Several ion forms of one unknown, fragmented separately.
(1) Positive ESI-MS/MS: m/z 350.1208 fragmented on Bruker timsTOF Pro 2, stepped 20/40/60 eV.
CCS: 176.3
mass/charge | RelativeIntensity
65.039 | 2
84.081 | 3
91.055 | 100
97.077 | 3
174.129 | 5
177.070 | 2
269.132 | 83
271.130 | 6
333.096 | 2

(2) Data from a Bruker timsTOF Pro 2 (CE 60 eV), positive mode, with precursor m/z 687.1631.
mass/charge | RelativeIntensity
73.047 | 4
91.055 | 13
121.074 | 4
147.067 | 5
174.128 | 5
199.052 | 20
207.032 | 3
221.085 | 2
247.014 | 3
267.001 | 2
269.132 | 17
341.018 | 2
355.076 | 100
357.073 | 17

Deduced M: 332.0870 from 350.1208 as [M+NH4]+; 332.0869 from 687.1631 as [2M+Na]+.
Question: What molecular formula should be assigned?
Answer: C13H20N2O4S2
Question: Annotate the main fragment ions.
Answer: from the [2M+Na]+ precursor, 355.076 C13H20N2NaO4S2+, 121.074 C5H10N2Na+, 91.055 C7H7+
Question: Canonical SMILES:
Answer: N(C1CCCN(S(=O)(=O)Cc2ccccc2)C1)S(C)(=O)=O
